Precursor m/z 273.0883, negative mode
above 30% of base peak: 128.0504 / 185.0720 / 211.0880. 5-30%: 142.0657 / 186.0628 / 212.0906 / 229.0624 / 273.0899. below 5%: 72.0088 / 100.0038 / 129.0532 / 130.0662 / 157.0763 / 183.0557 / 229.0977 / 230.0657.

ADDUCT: [M-H]-
NEUTRAL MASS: 274.0954
CANDIDATE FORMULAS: C14H14N2O4 (+0.8 ppm), C12H16F2N2OS (+1.6 ppm), C8H15N6O3P (+4.6 ppm), C12H19O5P (-5.2 ppm), C12H13F3N2O2 (+9.7 ppm); 33 CHNOPSFCl formulas within 10 ppm
FORMULA: C14H14N2O4
PRECURSOR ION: C14H13N2O4-
FRAGMENTS: 229.0624 C12H9N2O3-, 211.0880 C13H11N2O-, 185.0720 C11H9N2O-, 183.0557 C11H7N2O-, 157.0763 C10H9N2-, 128.0504 C9H6N-, 100.0038 C3H2NO3-
NAME: (2R,3S)-3-hydroxy-2-[(quinolin-8-yl)formamido]butanoic acid
SMILES: CC(O)C(NC(=O)c1cccc2cccnc12)C(=O)O
INSTRUMENT: Bruker timsTOF Pro 2
COLLISION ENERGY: 20/40/60 eV combined
CCS: 166.7
